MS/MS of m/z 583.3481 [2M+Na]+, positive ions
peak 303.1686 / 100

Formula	C15H24N2O3
Fragments	303.1686 C15H24N2NaO3+
Instrument	Bruker timsTOF Pro 2
Collision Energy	20 eV
Ccs	244.9
